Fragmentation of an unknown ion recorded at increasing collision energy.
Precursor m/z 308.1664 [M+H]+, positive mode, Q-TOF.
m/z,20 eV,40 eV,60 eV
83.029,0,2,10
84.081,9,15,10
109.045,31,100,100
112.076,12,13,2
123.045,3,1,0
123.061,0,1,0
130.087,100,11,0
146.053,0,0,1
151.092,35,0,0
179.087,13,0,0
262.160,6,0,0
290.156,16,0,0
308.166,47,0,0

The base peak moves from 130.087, C6H12NO2+, at the lowest energy to 109.045, C7H6F+, at the highest.
Interpreted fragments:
290.156 C17H21FNO2+; 179.087 C11H12FO+; 151.092 C10H12F+; 130.087 C6H12NO2+; 112.076 C6H10NO+; 109.045 C7H6F+; 84.081 C5H10N+
So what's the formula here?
C17H22FNO3
Can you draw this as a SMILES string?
CC(CCc1ccccc1F)C(=O)N1CCCC(C(=O)O)C1
